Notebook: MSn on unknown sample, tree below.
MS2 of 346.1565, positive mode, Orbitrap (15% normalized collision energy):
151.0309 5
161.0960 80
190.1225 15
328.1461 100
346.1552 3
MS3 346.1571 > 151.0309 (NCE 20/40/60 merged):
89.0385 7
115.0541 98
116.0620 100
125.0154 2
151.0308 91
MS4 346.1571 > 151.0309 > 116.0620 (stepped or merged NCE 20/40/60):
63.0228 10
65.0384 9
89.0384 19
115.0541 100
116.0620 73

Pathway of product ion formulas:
C20H25ClNO2+ -(C11H17NO2)-> C9H8Cl+ -(Cl)-> C9H8+
Ion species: [M+H]+. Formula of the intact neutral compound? C20H24ClNO2. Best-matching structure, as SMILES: CC(C)(C)c1ccc(C(=O)NCCC(O)c2cccc(Cl)c2)cc1.
